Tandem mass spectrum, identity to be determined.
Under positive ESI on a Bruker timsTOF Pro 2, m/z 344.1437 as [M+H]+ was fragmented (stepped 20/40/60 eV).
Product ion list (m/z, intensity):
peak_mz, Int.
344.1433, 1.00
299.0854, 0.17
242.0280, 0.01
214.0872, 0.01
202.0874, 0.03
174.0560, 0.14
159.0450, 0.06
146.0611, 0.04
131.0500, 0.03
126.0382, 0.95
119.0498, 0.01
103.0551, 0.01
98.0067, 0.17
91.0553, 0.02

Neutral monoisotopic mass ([M+H]+): 344.1437 - 1.0073 = 343.1364 Da
Elemental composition C18H21N3O2S (+2.8 ppm, RDBE 10), picked from 61 formulas within 10 ppm.
Main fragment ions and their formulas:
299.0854 C16H15N2O2S+, loss of dimethylamine or ethylamine (C2H7N)
202.0874 C12H12NO2+, loss of C6H10N2S
174.0560 C10H8NO2+, loss of C8H14N2S
159.0450 C10H7O2+, loss of C8H15N3S
146.0611 C9H8NO+, loss of C9H14N2OS
126.0382 C6H8NS+, loss of C12H14N2O2
98.0067 C4H4NS+, loss of C14H18N2O2
The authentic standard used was 3-[(dimethylamino)methyl]-N-[1-(1,3-thiazol-2-yl)propyl]-1-benzofuran-2-carboxamide, C18H21N3O2S, SMILES c1cccc2c(CN(C)C)c(C(=O)NC(CC)c3nccs3)oc12.
